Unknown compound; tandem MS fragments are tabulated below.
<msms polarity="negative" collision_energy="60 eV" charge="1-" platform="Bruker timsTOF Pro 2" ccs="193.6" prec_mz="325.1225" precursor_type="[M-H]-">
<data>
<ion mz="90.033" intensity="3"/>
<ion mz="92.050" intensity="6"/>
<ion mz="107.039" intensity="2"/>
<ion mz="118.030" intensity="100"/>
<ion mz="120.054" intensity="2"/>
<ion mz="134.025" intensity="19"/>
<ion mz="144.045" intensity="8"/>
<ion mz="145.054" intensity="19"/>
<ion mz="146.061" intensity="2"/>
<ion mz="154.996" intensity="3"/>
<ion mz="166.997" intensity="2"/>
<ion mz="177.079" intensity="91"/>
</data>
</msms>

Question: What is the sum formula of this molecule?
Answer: C15H22N2O4S
Question: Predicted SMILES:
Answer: COCCC(=O)Nc1ccc(S(=O)(=O)NC2CCCC2)cc1
